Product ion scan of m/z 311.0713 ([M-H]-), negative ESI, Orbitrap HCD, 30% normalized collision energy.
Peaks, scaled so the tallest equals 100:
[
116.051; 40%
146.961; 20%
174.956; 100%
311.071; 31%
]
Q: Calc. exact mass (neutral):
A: 312.0778
Q: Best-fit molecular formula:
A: C16H13ClN4O
Q: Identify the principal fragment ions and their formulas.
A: 116.051 C8H6N-
Q: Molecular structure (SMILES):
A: Cc1nc2ccccn2c1C(=O)NN=Cc1ccccc1Cl
Q: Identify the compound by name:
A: N'-(2-chlorobenzylidene)-2-methylimidazo[1,2-a]pyridine-3-carbohydrazide
